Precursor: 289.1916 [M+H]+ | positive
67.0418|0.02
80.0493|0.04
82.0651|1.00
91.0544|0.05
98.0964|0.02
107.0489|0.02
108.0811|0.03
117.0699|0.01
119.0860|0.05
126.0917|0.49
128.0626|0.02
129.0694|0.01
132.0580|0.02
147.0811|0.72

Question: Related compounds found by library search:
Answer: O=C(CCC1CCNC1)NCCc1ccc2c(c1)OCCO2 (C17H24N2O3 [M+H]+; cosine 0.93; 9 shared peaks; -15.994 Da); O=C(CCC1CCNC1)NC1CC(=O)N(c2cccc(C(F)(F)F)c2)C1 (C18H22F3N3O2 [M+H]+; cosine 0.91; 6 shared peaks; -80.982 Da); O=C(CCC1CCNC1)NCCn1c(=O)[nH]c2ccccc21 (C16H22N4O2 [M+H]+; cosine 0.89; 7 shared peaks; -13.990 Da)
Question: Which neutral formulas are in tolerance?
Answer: C17H24N2O2 (+1.9 ppm), C14H25FN2O3 (-2.1 ppm), C12H25ClN6 (+4.9 ppm), C10H21FN8O (+7.2 ppm), C14H28N2O2S (-9.8 ppm); 10 CHNOPSFCl formulas within 10 ppm
Question: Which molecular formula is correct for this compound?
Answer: C17H24N2O2
Question: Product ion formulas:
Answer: 147.0811 C10H11O+, 126.0917 C7H12NO+, 119.0860 C9H11+, 91.0544 C7H7+, 82.0651 C5H8N+
Question: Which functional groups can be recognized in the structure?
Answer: amide; secondary amine; benzene ring; pyrrolidine
Question: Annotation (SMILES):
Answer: O=C(CCC1CCNC1)NCCc1ccc2c(c1)CCO2
Question: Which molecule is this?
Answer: N-[2-(2,3-dihydro-1-benzofuran-5-yl)ethyl]-3-(pyrrolidin-3-yl)propanamide
Question: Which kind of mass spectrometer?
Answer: Bruker timsTOF Pro 2
Question: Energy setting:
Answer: 40 eV
Question: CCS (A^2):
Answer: 162.8
